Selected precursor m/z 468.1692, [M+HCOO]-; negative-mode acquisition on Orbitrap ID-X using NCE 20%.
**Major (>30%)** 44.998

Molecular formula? C24H26ClN3O2
Composition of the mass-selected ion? C25H27ClN3O4-
Canonical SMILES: Cn1cccc1C(CNC(=O)COc1ccc(Cl)cc1)N1CCc2ccccc2C1
